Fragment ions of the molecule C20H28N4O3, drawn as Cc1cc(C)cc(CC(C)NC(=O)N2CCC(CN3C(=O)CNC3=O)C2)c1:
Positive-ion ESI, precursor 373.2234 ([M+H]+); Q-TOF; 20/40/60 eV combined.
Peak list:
184.108 : 100, 373.224 : 29, 210.087 : 23, 119.086 : 12, 101.035 : 8, 110.060 : 7, 167.081 : 6, 113.035 : 4, 227.115 : 4, 147.116 : 3, 82.066 : 3, 84.081 : 2
